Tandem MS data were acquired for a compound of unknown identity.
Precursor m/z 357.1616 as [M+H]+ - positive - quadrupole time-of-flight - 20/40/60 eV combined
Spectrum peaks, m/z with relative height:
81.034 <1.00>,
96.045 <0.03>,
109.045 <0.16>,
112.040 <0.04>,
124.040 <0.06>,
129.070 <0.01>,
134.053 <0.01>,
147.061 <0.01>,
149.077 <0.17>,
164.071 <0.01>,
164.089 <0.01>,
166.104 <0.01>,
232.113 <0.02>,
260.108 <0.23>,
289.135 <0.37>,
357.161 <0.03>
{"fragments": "289.135 C16H18FN2O2+, 260.108 C15H15FNO2+, 149.077 C10H10F+, 109.045 C7H6F+, 81.034 C5H5O+", "formula": "C20H21FN2O3", "smiles": "c1coc(CN2CC(C(=O)N3CCC(c4ccc(F)cc4)C3)CC2=O)c1"}
